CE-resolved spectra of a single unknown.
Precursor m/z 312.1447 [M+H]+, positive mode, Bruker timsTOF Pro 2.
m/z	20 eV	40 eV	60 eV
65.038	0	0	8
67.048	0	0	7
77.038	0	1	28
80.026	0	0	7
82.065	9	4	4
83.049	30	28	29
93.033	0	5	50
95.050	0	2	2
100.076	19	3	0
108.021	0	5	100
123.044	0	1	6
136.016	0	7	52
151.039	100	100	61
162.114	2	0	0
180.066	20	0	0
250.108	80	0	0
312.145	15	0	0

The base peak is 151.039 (C8H7O3+) when the collision energy is low and 108.021 (C6H4O2+) when it is high.
- Which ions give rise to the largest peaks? 250.108 C13H16NO4+; 180.066 C9H10NO3+; 151.039 C8H7O3+; 136.016 C7H4O3+; 108.021 C6H4O2+; 100.076 C5H10NO+; 93.033 C6H5O+; 83.049 C5H7O+
- Formula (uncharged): C15H21NO6
- Compound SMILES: COc1cccc(C(=O)NCC2(OCCO)CCOC2)c1O
- What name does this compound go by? 2-hydroxy-N-{[3-(2-hydroxyethoxy)oxolan-3-yl]methyl}-3-methoxybenzamide
